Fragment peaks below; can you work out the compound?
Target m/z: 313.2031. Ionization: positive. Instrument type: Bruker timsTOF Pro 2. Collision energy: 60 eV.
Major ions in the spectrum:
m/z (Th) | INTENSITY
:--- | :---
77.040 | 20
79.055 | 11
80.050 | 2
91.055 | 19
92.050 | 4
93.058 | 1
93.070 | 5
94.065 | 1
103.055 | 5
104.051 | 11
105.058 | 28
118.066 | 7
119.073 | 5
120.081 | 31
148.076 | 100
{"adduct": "[M+H]+", "diagnostic_ions": "77.040 = phenyl", "formula": "C18H24N4O", "rdbe": "9", "smiles": "CN(C)c1ccc(C(=O)N2CCCC(c3nccn3C)C2)cc1", "name": "N,N-dimethyl-4-[3-(1-methyl-1H-imidazol-2-yl)piperidine-1-carbonyl]aniline"}
